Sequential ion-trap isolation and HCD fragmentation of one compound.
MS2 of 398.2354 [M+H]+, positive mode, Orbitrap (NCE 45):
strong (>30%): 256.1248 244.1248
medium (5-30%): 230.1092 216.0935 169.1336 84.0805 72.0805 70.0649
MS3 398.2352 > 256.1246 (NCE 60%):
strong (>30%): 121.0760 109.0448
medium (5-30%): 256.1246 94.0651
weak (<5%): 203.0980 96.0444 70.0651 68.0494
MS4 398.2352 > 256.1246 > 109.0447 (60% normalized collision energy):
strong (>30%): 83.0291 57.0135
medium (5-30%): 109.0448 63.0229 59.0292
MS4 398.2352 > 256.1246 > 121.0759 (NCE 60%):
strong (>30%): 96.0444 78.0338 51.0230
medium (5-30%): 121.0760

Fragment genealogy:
C22H29FN5O+ -(C7H14N2O)-> C15H15FN3+ -(C8H9N3)-> C7H6F+
C22H29FN5O+ -(C7H14N2O)-> C15H15FN3+ -(C8H6FN)-> C7H9N2+
- Formula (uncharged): C22H28FN5O
- Can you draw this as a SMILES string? O=C(CN1CCCN(c2ccnc(Cc3ccc(F)cc3)n2)CC1)N1CCCC1
